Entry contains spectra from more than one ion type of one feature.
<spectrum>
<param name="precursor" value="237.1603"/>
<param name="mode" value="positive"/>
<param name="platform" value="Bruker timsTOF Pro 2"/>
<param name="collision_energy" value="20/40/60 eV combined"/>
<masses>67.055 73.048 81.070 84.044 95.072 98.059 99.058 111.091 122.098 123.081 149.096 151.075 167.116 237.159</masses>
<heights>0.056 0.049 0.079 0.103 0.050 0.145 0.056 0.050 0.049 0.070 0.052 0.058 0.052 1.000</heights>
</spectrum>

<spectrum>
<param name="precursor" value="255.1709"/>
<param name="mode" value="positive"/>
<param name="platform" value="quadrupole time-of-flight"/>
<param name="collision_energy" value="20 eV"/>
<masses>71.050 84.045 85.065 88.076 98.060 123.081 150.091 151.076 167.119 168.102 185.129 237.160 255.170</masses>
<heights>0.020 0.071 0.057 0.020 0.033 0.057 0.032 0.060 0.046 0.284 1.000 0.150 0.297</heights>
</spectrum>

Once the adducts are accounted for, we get 254.1636 from 237.1603 as [M+H-H2O]+, 254.1636 from 255.1709 as [M+H]+.
Formula	C13H22N2O3
Fragments	from the [M+H]+ precursor, 237.160 C13H21N2O2+, 185.129 C9H17N2O2+, 168.102 C9H14NO2+, 151.076 C9H11O2+, 84.045 C4H6NO+
Smiles	O=C(NC1CCC(=O)NC1C1CCCO1)C(C)C
Name	2-methyl-N-[(2S,3S)-6-oxo-2-(oxolan-2-yl)piperidin-3-yl]propanamide
